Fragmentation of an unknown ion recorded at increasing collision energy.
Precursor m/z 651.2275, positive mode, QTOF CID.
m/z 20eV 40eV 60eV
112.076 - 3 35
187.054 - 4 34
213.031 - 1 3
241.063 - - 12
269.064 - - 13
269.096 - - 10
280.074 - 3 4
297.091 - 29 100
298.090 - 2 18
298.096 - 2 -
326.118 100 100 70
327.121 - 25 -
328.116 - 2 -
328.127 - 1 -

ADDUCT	[2M+H]+
FORMULA	C14H19N3O4S
SMILES	CCOC(=O)c1sc(NC(=O)C2(C)CCC(=O)NC2)nc1C
NAME	ethyl 4-methyl-2-(3-methyl-6-oxopiperidine-3-amido)-1,3-thiazole-5-carboxylate
